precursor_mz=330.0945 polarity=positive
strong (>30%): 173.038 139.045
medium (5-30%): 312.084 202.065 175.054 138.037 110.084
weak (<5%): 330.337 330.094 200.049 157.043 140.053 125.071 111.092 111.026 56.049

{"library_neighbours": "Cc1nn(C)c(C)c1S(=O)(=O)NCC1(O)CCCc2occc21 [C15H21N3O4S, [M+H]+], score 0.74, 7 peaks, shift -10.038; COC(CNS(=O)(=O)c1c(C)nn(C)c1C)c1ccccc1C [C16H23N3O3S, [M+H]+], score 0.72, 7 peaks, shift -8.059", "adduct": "[M+H]+", "neutral_mass": "329.0868", "candidate_formulas": "C12H19Cl2F2N3O (-0.3 ppm), C11H13F2N7OS (+0.6 ppm), C21H15NOS (-0.6 ppm), C13H19N3O3S2 (+1.3 ppm), C10H17F2N3O5S (+4.6 ppm); 36 CHNOPSFCl formulas within 5 ppm", "formula": "C13H19N3O3S2", "rdbe": "6", "smiles": "Cc1nn(C)c(C)c1S(=O)(=O)NCC(C)(O)c1cccs1", "instrument": "Orbitrap ID-X", "collision_energy": "NCE 30%"}
